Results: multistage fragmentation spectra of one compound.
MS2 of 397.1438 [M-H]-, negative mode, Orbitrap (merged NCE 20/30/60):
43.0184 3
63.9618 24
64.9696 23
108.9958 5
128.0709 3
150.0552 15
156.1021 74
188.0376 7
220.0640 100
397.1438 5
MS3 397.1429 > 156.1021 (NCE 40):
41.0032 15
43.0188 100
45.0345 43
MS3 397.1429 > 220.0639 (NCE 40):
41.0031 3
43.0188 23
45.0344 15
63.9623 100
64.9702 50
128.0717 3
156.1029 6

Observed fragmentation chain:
C18H25N2O6S- -(C10H11NO4S)-> C8H14NO2-
C18H25N2O6S- -(C10H11NO2)-> C8H14NO4S-
- Neutral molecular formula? C18H26N2O6S
- Inferred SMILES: C1CC(C(=O)OCC)CCN1S(=O)(=O)CCNC(=O)c1ccc(OC)cc1
